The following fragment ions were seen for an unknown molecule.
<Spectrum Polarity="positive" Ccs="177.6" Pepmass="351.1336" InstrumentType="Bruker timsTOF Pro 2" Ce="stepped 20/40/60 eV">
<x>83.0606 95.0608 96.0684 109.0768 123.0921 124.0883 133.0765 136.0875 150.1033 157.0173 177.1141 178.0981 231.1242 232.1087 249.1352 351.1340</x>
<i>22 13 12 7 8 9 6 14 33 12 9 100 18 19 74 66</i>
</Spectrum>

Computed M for [M+H]+: 351.1336 - 1.0073 = 350.1263
Entry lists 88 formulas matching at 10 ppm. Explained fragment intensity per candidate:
C10H16F2N8O4 +0.2 ppm, 100%
C20H18N2O4 -1.0 ppm, 100%
C15H19ClN6O2 +1.5 ppm, 100%
C14H19N6O3P +2.0 ppm, 100%
C15H19ClN6O2 and C20H18N2O4 tie on the fragments. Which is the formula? C15H19ClN6O2 (+1.5 ppm, RDBE 9).
Consistent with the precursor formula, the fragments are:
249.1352 C12H17N4O2+, loss of C3H3ClN2
232.1087 C12H14N3O2+, loss of C3H6ClN3
231.1242 C12H15N4O+, loss of C3H5ClN2O
178.0981 C9H12N3O+, loss of C6H8ClN3O
150.1033 C8H12N3+, loss of C7H8ClN3O2
136.0875 C7H10N3+, loss of C8H10ClN3O2
96.0684 C5H8N2+, loss of C10H12ClN4O2
95.0608 C5H7N2+, loss of C10H13ClN4O2
83.0606 C4H7N2+, loss of C11H13ClN4O2
Formula C15H19ClN6O2 - structure Cn1ccnc1C1NC(=O)CCC1NC(=O)CCn1cc(Cl)cn1.
